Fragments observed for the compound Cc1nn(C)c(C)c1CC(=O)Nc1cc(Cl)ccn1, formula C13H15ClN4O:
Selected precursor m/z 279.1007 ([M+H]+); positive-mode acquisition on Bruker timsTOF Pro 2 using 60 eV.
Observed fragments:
Large:
111.9957,123.0924
Medium:
76.0195,82.0661,96.0822,108.0689,129.0221,151.0875
CCS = 165.6
